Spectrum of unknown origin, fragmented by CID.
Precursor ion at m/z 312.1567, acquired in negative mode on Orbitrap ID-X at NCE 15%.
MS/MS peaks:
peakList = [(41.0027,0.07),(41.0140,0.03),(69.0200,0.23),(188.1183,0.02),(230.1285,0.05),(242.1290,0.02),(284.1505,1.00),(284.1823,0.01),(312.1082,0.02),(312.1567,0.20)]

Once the [M-H]- adduct is accounted for, M = 312.1567 + 1.0073 = 313.1640 Da.
Formula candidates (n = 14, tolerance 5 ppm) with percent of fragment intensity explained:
C10H19F4N7 +0.5 ppm, 93%
C14H23N3O5 +0.7 ppm, 79%
C15H19N7O -3.6 ppm, 99%
Note: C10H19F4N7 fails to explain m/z 41.0027, but C15H19N7O accounts for it as C2HO-.
Formula C15H19N7O matches the most product ion signal (-3.6 ppm, 10 rings plus double bonds).
My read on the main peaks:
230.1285 C13H16N3O-, loss of C2H2N4
69.0200 CHN4-, loss of C14H17N3O
41.0027 C2HO-, loss of C13H17N7
The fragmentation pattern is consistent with c1cc2c(cc1NC(=O)CCn1cnnn1)nc(C(C)C)n2C, formula C15H19N7O.
